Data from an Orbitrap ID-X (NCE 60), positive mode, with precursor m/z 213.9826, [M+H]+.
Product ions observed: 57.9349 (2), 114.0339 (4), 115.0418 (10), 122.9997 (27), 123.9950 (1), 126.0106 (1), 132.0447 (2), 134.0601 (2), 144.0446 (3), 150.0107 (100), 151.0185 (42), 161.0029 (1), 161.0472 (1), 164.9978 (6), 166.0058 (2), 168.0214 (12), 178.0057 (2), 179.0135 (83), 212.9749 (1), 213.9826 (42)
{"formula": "C9H5Cl2NO", "name": "chloroxine", "smiles": "c1cnc2c(O)c(Cl)cc(Cl)c2c1"}
